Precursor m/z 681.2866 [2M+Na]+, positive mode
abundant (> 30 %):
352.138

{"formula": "C16H19N5O3", "instrument": "Bruker timsTOF Pro 2", "collision_energy": "20/40/60 eV combined", "ccs": "249.1"}
